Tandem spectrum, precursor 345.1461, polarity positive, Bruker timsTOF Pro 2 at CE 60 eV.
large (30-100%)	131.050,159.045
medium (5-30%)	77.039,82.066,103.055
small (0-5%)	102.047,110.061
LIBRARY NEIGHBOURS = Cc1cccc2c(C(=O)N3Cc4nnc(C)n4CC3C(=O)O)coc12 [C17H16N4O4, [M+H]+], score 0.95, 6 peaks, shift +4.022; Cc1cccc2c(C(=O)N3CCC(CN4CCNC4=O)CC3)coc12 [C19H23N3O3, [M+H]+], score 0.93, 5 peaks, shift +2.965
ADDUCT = [M+H]+
NEUTRAL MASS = 344.1372
FORMULA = C18H20N2O5
FRAGMENTS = 159.045 C10H7O2+, 131.050 C9H7O+, 103.055 C8H7+, 82.066 C5H8N+, 77.039 C6H5+
GROUPS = carboxylic acid, amide, benzene ring, piperidine, furan
NAME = (2S,5S)-1-(7-methyl-1-benzofuran-3-carbonyl)-5-(methylcarbamoyl)piperidine-2-carboxylic acid
SMILES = CNC(=O)C1CCC(C(=O)O)N(C(=O)c2coc3c(C)cccc23)C1
